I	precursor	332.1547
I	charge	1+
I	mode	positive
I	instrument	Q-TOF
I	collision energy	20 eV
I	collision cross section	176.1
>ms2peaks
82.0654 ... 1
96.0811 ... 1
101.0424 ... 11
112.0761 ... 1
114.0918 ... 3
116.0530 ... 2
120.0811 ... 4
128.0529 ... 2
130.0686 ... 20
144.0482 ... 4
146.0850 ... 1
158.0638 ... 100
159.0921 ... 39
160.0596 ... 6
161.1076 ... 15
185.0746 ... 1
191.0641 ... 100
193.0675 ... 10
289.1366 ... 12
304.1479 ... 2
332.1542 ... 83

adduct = [M+H]+
candidate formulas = C11H24F2N3O4P (+0.5 ppm), C16H21N5OS (+2.2 ppm), C21H18FN3 (-3.2 ppm); 42 CHNOPSFCl formulas within 10 ppm
formula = C16H21N5OS
smiles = n1nnc(CSC2CCCCNC2=O)n1-c1c(C)cccc1C
